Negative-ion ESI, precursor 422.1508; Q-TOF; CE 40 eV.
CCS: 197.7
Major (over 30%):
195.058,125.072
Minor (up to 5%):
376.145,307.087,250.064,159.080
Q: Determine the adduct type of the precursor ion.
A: [M+HCOO]-
Q: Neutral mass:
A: 377.1506
Q: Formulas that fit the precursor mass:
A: C16H31Cl2F2NS (+1.0 ppm), C19H24ClN3O3 (+5.2 ppm), C17H23F4N3S (-6.1 ppm); 93 CHNOPSFCl formulas within 10 ppm
Q: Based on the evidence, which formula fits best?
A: C19H24ClN3O3
Q: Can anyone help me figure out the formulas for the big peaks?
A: 250.064 C13H13ClNO2-; 195.058 C11H12ClO-; 125.072 C6H9N2O-
Q: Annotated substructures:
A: lactam, urea, benzene ring, aryl chloride
Q: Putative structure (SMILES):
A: O=C(NCC1(c2cccc(Cl)c2)CCOCC1)N1CC(=O)N(C2CC2)C1
